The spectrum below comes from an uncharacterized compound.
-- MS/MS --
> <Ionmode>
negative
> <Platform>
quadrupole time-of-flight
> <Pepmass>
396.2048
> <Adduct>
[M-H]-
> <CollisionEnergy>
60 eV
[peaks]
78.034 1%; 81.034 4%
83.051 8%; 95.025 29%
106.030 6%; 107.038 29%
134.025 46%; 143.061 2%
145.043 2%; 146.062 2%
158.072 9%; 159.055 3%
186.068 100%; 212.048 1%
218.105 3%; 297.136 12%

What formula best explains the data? C21H27N5O3. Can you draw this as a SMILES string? CC(C)CNC(=O)N1CCCC(C(=O)Nc2ccc(Oc3ncccn3)cc2)C1.
